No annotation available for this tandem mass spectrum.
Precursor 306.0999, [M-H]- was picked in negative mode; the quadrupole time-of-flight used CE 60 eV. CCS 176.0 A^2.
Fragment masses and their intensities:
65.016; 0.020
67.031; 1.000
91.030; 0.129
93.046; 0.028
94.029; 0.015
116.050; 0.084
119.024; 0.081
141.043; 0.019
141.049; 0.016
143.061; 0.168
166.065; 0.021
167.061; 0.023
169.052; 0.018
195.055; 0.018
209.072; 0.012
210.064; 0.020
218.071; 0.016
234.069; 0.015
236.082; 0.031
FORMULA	C16H13N5O2
SMILES	C(N)(=O)c1cccc(NC(=O)c2cccc(-n3cccn3)c2)n1
NAME	6-[3-(1H-pyrazol-1-yl)benzamido]pyridine-2-carboxamide
